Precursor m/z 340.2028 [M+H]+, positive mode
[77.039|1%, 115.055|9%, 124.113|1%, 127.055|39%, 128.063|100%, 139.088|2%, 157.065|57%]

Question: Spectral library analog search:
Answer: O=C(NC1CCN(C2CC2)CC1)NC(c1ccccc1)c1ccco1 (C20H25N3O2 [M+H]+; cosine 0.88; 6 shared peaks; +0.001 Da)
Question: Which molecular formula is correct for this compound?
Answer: C20H25N3O2
Question: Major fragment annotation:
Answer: 157.065 C11H9O+; 128.063 C10H8+; 127.055 C10H7+
Question: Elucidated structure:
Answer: O=C(NC(c1ccccc1)c1ccco1)N1CCC(N2CCCC2)C1
Question: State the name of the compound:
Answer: N-[(furan-2-yl)(phenyl)methyl]-[1,3'-bipyrrolidine]-1'-carboxamide
Question: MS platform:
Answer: Bruker timsTOF Pro 2
Question: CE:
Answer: 60 eV
Question: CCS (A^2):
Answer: 262.4
